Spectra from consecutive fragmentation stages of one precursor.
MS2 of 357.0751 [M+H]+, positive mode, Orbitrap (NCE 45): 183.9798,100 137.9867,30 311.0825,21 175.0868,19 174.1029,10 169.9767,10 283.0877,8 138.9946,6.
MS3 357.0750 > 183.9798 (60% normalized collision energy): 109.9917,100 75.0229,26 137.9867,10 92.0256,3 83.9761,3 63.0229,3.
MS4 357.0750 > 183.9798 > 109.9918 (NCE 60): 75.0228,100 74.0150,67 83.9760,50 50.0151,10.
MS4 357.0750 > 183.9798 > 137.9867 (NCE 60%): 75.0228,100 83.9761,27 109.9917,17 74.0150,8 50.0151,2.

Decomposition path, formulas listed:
C17H14ClN4O3+ -(C10H11N3)-> C7H3ClNO3+ -(CNO3)-> C6H3Cl+
C17H14ClN4O3+ -(C10H11N3)-> C7H3ClNO3+ -(NO2)-> C7H3ClO+
formula	C17H13ClN4O3
smiles	Cc1cc(NC(=O)c2cc([N+](=O)[O-])ccc2Cl)n(-c2ccccc2)n1
